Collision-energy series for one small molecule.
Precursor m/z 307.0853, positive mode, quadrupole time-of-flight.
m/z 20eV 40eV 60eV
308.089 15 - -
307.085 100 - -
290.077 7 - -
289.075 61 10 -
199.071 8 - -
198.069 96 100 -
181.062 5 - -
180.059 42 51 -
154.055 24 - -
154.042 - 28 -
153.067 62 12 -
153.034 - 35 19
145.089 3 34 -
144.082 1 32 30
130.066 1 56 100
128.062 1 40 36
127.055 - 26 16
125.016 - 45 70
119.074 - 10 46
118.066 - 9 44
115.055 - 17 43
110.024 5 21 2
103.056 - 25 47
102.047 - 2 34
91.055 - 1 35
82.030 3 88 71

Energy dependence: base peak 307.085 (C15H16ClN2O3+) at low CE -> 130.066 (C9H8N+) at high CE.
{"adduct": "[M+H]+", "formula": "C15H15ClN2O3", "smiles": "O=C(Cc1ccon1)N1CCOC(c2cccc(Cl)c2)C1", "name": "1-[2-(3-chlorophenyl)morpholin-4-yl]-2-(1,2-oxazol-3-yl)ethan-1-one"}
